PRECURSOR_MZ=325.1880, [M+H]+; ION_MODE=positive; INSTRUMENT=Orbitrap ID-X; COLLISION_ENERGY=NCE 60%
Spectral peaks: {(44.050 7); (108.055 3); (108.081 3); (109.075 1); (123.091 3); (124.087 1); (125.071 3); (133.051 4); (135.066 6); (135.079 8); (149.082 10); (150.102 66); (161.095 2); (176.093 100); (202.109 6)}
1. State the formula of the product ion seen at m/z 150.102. C8H12N3+
2. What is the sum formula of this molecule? C16H20N8
3. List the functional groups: aniline nitrogen, piperazine, imidazole, pyrimidine
4. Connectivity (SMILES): CCc1cnc(N2CCN(c3ncnc4c3ncn4C)CC2)nc1
